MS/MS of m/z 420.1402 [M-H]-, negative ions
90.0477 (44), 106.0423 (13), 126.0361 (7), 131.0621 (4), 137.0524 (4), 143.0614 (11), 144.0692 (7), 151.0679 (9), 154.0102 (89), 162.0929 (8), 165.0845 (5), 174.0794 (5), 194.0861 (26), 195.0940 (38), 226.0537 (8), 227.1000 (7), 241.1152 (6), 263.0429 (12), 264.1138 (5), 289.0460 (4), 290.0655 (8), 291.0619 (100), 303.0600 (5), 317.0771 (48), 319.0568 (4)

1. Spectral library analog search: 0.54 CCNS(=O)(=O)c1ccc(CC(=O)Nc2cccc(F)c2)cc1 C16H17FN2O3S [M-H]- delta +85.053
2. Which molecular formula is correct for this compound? C20H24FN3O4S
3. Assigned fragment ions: 317.0771 C16H14FN2O2S-; 291.0619 C14H12FN2O2S-; 290.0655 C15H13FNO2S-; 226.0537 C10H12NO3S-; 195.0940 C10H12FN2O-; 162.0929 C10H12NO-; 151.0679 C8H8FN2-; 143.0614 C9H7N2-
4. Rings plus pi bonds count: 10
5. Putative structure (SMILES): c1(F)cc(NS(=O)(=O)c2ccc(CCNC(C)=O)cc2)cc(N2CCOCC2)c1
6. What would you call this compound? N-[2-(4-{[3-fluoro-5-(morpholin-4-yl)phenyl]sulfamoyl}phenyl)ethyl]acetamide
7. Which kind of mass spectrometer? Bruker timsTOF Pro 2
8. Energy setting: 60 eV
9. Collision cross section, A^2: 197.5
